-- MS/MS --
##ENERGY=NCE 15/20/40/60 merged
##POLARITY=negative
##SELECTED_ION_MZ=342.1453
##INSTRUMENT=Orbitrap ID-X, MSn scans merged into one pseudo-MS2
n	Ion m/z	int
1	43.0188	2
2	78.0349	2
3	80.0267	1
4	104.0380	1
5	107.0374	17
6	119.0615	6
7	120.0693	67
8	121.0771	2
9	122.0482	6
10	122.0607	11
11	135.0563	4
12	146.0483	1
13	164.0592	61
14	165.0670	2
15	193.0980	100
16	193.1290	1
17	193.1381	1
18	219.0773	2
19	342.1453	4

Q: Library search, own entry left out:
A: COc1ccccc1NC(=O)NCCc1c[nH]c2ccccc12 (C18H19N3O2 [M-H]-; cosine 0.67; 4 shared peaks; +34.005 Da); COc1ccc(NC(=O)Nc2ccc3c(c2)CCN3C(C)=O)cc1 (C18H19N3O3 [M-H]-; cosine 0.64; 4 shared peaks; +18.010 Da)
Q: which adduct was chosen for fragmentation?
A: [M-H]-
Q: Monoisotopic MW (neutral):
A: 343.1532
Q: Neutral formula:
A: C18H21N3O4
Q: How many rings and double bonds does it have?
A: 10
Q: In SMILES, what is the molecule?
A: CCOC(=O)c1cc(NC(=O)Nc2cccc(OC)c2)c(C)nc1C
